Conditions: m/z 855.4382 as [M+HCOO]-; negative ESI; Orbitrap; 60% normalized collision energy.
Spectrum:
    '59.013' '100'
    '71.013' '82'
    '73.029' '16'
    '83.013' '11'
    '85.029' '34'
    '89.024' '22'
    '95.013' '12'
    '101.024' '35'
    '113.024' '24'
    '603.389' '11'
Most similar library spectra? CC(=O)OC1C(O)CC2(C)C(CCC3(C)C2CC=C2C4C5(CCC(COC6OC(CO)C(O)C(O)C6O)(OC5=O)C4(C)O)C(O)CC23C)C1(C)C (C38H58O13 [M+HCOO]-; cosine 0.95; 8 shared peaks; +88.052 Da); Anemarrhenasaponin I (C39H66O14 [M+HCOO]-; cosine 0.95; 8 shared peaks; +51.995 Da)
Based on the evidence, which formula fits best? C42H66O15
Which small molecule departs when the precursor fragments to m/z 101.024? C39H62O14
Biosynthetic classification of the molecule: Terpenoids / Triterpenoids / Ursane and Taraxastane triterpenoids
Detected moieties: carboxylic acid, ester, alcohol, glycoside
Please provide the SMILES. CC1CCC2(C(=O)OC3OC(CO)C(O)C(O)C3O)CCC3(C(=O)O)C(=CCC4C5(C)CCC(OC6OC(CO)C(O)C(O)C6O)C(C)(C)C5CCC43C)C2C1C
Which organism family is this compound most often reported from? Rubiaceae
